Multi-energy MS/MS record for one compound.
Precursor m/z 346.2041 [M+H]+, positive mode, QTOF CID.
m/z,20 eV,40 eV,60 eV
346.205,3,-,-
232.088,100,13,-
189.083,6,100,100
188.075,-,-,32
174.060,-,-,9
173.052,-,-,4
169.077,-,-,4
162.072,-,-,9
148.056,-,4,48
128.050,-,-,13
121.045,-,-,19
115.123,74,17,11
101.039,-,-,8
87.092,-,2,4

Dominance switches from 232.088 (C12H11FN3O+) to 189.083 (C11H10FN2+) across the collision energy range.
- Label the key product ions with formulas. 232.088 C12H11FN3O+; 189.083 C11H10FN2+; 188.075 C11H9FN2+; 115.123 C6H15N2+
- Determine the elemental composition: C18H24FN5O
- Annotation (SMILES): CN1CCCN(C(=O)NC(c2cccc(F)c2)c2nccn2C)CC1
